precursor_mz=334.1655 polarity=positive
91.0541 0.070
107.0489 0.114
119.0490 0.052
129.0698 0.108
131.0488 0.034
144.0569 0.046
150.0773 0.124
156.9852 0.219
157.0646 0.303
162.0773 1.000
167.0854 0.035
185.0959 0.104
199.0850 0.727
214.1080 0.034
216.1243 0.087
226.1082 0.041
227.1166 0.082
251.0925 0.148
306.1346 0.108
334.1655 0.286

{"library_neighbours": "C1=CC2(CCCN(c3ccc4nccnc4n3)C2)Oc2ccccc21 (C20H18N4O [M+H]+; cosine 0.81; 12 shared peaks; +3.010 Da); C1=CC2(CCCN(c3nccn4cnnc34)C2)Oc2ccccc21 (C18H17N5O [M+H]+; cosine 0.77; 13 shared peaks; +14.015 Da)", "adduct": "[M+H]+", "formula": "C19H19N5O", "diagnostic_ions": "91.0541 = benzyl/tropylium", "smiles": "Cn1ncc2c(N3CCCC4(C=Cc5ccccc5O4)C3)ncnc21", "name": "1'-{1-methyl-1H-pyrazolo[3,4-d]pyrimidin-4-yl}spiro[chromene-2,3'-piperidine]", "instrument": "Orbitrap ID-X", "collision_energy": "45% (normalized)"}
